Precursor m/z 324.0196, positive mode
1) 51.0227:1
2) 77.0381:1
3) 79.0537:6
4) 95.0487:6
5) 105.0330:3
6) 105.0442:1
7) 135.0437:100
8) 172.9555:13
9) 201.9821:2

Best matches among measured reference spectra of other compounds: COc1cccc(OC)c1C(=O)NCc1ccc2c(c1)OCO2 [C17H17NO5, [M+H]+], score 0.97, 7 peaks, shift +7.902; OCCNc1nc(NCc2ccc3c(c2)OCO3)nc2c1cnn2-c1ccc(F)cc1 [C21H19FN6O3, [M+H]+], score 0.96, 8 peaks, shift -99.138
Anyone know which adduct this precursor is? [M+H]+
Candidate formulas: C7H10F4N3O3PS (+2.0 ppm), C15H11Cl2NO3 (+2.2 ppm), C6H16Cl2N5O2PS (-5.0 ppm); 45 CHNOPSFCl formulas within 5 ppm
What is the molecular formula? C15H11Cl2NO3
Write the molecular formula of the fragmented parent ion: C15H12Cl2NO3+
Major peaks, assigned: 172.9555 C7H3Cl2O+; 135.0437 C8H7O2+; 79.0537 C6H7+
Characteristic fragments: 135.0437 = methylenedioxybenzyl or methoxybenzoyl, 105.0330 = benzoyl
List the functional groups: amide; benzene ring; aryl chloride
Which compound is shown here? Alda-1
Best-matching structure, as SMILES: O=C(NCc1ccc2c(c1)OCO2)c1c(Cl)cccc1Cl
Instrument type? Orbitrap ID-X
CE: merged NCE 15/20/60
